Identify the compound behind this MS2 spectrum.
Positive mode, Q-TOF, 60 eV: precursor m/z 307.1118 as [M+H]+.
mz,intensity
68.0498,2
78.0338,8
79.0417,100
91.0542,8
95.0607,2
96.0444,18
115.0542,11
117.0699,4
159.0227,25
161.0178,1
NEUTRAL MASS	306.1038
PRECURSOR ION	C15H19N2O3S+
FRAGMENTS	117.0699 C9H9+; 115.0542 C9H7+; 79.0417 C5H5N+; 78.0338 C5H4N+
FORMULA	C15H18N2O3S
GROUPS	methoxy; sulfonamide; benzene ring; pyridine
SMILES	c1cncc(S(=O)(=O)NC(C)(COC)c2ccccc2)c1
